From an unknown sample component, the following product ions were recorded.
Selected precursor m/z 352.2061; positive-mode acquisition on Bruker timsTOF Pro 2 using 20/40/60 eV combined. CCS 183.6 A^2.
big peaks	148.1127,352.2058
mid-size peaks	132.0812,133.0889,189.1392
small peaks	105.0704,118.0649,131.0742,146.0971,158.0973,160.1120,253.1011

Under [M+H]+, neutral M equals 352.2061 - 1.0073 = 351.1988 Da.
32 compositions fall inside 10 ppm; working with C18H29N3O2S (+2.2 ppm; RDBE 6).
Formulas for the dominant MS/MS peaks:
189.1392 C12H17N2+, loss of C6H13NO2S
148.1127 C10H14N+, loss of C8H16N2O2S
146.0971 C10H12N+, loss of C8H18N2O2S
133.0889 C9H11N+, loss of C9H19N2O2S
132.0812 C9H10N+, loss of C9H20N2O2S
Fragment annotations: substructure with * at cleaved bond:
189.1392 *N1CCN(c2ccc(C)cc2C)CC1
Taken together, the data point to Cc1ccc(N2CCN(S(=O)(=O)N3CCC(C)CC3)CC2)c(C)c1 (C18H29N3O2S).
